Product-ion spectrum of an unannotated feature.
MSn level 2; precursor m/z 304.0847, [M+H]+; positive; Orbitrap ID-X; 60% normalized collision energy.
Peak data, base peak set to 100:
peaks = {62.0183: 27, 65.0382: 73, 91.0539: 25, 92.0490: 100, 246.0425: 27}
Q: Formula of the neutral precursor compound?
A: C15H14ClN3O2
Q: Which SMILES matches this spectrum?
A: COc1ccc(Cl)cc1NC(=O)c1cc(C2CC2)ncn1
Q: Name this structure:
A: N-(5-Chloro-2-methoxyphenyl)-6-cyclopropylpyrimidine-4-carboxamide
